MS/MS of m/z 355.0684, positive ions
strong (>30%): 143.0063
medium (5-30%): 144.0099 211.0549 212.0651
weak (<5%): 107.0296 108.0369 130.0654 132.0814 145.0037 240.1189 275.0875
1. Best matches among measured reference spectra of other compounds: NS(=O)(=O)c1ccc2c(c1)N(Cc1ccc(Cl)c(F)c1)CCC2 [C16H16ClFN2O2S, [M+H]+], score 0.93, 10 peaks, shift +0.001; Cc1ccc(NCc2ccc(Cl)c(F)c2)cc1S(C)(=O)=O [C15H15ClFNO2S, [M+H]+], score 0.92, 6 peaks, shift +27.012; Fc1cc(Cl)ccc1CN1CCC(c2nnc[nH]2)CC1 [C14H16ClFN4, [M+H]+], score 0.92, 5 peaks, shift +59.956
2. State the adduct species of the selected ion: [M+H]+
3. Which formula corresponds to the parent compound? C16H16ClFN2O2S
4. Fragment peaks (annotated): 143.0063 C7H5ClF+
5. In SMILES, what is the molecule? NS(=O)(=O)c1ccc2c(c1)N(Cc1ccc(F)cc1Cl)CCC2
6. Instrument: Bruker timsTOF Pro 2
7. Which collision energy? 40 eV
8. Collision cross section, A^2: 175.1
